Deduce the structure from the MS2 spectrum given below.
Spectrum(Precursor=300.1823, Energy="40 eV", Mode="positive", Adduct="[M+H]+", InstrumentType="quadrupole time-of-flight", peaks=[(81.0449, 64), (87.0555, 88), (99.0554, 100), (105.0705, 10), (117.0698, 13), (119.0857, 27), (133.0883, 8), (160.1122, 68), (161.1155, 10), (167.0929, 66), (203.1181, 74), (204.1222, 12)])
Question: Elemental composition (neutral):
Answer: C16H21N5O
Question: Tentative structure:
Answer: O=C(NCCN1CCc2ccccc2C1)NCc1cc[nH]n1
